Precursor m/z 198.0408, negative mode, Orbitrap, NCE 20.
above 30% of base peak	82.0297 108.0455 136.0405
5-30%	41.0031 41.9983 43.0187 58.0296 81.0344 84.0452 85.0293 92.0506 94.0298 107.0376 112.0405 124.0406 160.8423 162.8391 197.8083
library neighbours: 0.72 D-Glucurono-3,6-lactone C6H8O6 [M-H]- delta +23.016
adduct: [M-H]-
candidate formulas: C8H9NO5 (0.0 ppm), C6H11F2NO2S (+1.1 ppm), C9H13NS2 (-4.3 ppm)
formula: C8H9NO5
fragments: 136.0405 C7H6NO2-, 108.0455 C6H6NO-, 94.0298 C5H4NO-, 82.0297 C4H4NO-, 43.0187 C2H3O-
diagnostic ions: 41.9983 = cyanate
smiles: O=C(O)C1C(=CCO)OC2CC(=O)N21
name: Clavulanic acid
